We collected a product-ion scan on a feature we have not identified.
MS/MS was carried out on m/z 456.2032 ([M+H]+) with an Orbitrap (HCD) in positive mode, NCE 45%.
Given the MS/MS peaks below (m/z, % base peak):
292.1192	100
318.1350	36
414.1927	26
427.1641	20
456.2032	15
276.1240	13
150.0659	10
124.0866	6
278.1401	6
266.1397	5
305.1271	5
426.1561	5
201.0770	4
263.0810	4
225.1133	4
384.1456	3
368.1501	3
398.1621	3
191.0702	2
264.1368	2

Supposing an [M+H]+ ion, M works out to 456.2032 - 1.0073 = 455.1959 Da.
Within 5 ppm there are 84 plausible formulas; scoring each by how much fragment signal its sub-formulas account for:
C19H30F4N3O3P -0.4 ppm, 99%
C26H25N5O3 +0.4 ppm, 100%
C20H30ClF4N3O2 -0.8 ppm, 99%
C23H26FN5O4 -2.1 ppm, 96%
C21H26ClN9O +2.3 ppm, 99%
Coverage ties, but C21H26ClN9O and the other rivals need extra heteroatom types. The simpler C26H25N5O3 is right (+0.4 ppm; RDBE 17).
So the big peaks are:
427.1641 C24H21N5O3+, loss of C2H5
426.1561 C24H20N5O3+, loss of C2H6
414.1927 C24H24N5O2+, loss of C2H2O
318.1350 C18H16N5O+, loss of C8H10O2
305.1271 C19H17N2O2+, loss of C7H9N3O
292.1192 C16H14N5O+, loss of C10H12O2
278.1401 C16H16N5+, loss of C10H10O3
276.1240 C16H14N5+, loss of C10H12O3
266.1397 C15H16N5+, loss of C11H10O3
Each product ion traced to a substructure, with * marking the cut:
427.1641 *Oc1cc(C2CC(=O)Nc3c2c(-c2ccccc2)nn3-c2nc(C)cc(C)n2)ccc1O
426.1561 *Oc1cc(C2CC(=O)Nc3c2c(-c2ccccc2)nn3-c2nc(C)cc(C)n2)ccc1O
414.1927 *Nc1c(C(*)c2ccc(O)c(OCC)c2)c(-c2ccccc2)nn1-c1nc(C)cc(C)n1
318.1350 *C1CC(=O)Nc2c1c(-c1ccccc1)nn2-c1nc(C)cc(C)n1
This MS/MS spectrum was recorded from CCOc1cc(C2CC(=O)Nc3c2c(-c2ccccc2)nn3-c2nc(C)cc(C)n2)ccc1O, which has the formula C26H25N5O3.
